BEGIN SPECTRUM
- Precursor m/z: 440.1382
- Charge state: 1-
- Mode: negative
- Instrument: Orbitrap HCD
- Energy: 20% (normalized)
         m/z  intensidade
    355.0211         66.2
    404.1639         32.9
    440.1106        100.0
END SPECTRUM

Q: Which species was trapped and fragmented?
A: [M+Cl]-
Q: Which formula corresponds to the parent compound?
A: C23H23N3O4
Q: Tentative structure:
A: CC(C)CN1C(=O)CCc2cc(NC(=O)CN3C(=O)c4ccccc4C3=O)ccc21
